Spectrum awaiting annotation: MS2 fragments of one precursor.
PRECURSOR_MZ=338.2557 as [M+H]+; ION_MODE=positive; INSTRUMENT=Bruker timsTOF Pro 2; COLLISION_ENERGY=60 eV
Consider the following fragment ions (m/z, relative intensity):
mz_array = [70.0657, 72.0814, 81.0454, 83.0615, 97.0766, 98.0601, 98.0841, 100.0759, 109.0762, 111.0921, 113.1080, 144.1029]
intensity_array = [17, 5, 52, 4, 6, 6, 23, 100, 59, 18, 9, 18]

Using [M+H]+, the arithmetic 338.2557 - 1.0073 gives 337.2484 Da for M.
We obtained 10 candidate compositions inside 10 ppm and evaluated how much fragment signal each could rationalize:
C17H31N5O2 +1.9 ppm, 100%
C12H29F2N9 -8.8 ppm, 59%
C15H30F3N5 +9.2 ppm, 59%
Peak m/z 144.1029 is consistent with C7H14NO2+, a subformula of C17H31N5O2 but not of C12H29F2N9.
Fragment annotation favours C17H31N5O2, with a +1.9 ppm error and RDBE of 5.
Main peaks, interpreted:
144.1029 C7H14NO2+, loss of C10H18N4
113.1080 C6H13N2+, loss of C11H19N3O2
111.0921 C6H11N2+, loss of C11H21N3O2
109.0762 C6H9N2+, loss of C11H23N3O2
100.0759 C5H10NO+, loss of C12H22N4O; methylene-morpholinium
98.0841 C5H10N2+, loss of C12H22N3O2
97.0766 C5H9N2+, loss of C12H23N3O2
81.0454 C4H5N2+, loss of C13H27N3O2
70.0657 C4H8N+, loss of C13H24N4O2
Fragment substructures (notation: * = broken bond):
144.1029 *CC(O)CN1CCOCC1
113.1080 *CN1CCN(C*)CC1
111.0921 *Cc1nccn1CC
109.0762 *Cc1nccn1CC
The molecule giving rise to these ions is c1cn(CC)c(CN2CCN(CC(O)CN3CCOCC3)CC2)n1 (C17H31N5O2).
Note: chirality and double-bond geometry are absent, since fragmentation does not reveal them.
